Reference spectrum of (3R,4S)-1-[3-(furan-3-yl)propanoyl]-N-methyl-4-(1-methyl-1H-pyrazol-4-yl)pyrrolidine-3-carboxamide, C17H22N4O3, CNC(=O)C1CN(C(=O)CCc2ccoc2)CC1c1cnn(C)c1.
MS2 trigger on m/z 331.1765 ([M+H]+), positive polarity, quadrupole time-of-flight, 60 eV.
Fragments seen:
67.054:14 68.050:10 80.049:12 81.034:77 83.060:21 94.066:16 95.049:34 95.061:100 97.076:13 107.061:18 109.077:58 121.076:42 124.087:72 133.076:18 136.088:48 149.071:22
